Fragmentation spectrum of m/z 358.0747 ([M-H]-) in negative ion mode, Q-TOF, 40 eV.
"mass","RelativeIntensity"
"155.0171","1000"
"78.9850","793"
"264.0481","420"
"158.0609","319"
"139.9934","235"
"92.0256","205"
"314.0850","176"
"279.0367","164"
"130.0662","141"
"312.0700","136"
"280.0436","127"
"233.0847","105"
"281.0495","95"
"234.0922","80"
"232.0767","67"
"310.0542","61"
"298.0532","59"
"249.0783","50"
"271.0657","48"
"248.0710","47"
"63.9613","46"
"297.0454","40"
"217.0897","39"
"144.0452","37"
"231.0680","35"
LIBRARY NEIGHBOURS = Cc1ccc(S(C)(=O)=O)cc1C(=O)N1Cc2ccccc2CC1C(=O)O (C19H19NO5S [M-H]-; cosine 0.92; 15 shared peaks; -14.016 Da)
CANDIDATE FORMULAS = C11H11F6N5O2 (+0.8 ppm), C18H17NO5S (-2.1 ppm), C8H18ClF4N5O2S (+3.9 ppm), C14H13N7O3S (+5.3 ppm), C14H8F3N9 (-9.7 ppm); 107 CHNOPSFCl formulas within 10 ppm
FORMULA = C18H17NO5S
PRECURSOR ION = C18H16NO5S-
FRAGMENTS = 314.0850 C17H16NO3S-; 158.0609 C10H8NO-; 155.0171 C7H7O2S-; 139.9934 C6H4O2S-; 78.9850 CH3O2S-
NAME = 2-(3-methanesulfonylbenzoyl)-1,2,3,4-tetrahydroisoquinoline-3-carboxylic acid
SMILES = c1cc(C(=O)N2Cc3ccccc3CC2C(=O)O)cc(S(C)(=O)=O)c1
